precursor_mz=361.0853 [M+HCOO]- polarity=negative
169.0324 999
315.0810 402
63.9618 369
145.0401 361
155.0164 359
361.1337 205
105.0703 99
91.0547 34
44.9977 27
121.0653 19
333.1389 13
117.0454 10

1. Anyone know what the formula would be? C16H16N2O3S
2. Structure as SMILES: Cc1ccc(S(=O)(=O)N2CC(=O)Nc3ccccc32)cc1C
3. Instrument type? Orbitrap ID-X
4. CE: merged NCE 20/45/60
